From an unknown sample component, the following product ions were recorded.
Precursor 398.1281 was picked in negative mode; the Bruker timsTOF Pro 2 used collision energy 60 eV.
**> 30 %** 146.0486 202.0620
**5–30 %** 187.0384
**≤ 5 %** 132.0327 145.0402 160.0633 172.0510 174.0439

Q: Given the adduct [M-H]-, what is the neutral mass? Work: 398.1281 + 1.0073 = 399.1354 Da.
Formula: C21H22ClN3O3, +1.0 ppm, RDBE 12 (one of 135 candidates at 10 ppm).
Which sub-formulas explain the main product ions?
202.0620 C10H8N3O2-, loss of C11H13ClO
172.0510 C9H6N3O-, loss of C12H15ClO2
So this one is N-{[4-(2-chlorophenyl)oxan-4-yl]methyl}-3-methyl-2-oxo-2,3-dihydro-1H-1,3-benzodiazole-5-carboxamide, C21H22ClN3O3, with SMILES Cn1c(=O)[nH]c2ccc(C(=O)NCC3(c4ccccc4Cl)CCOCC3)cc21.
